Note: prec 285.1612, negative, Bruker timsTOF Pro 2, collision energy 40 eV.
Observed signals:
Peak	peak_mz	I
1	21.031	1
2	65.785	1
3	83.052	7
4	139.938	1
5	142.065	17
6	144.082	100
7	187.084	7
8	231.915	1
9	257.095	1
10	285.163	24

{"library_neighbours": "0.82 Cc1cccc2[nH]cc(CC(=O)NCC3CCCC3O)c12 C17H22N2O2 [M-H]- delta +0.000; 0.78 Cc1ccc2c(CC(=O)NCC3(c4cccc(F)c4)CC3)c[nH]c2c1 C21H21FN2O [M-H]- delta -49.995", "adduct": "[M-H]-", "neutral_mass": "286.1681", "candidate_formulas": "C8H24FN6O2P (+0.8 ppm), C17H22N2O2 (+1.2 ppm), C14H23FN2O3 (-2.8 ppm); 16 CHNOPSFCl formulas within 10 ppm", "formula": "C17H22N2O2", "rdbe": "8", "smiles": "Cc1cccc2c(CC(=O)NCC3CCCC3O)c[nH]c12"}
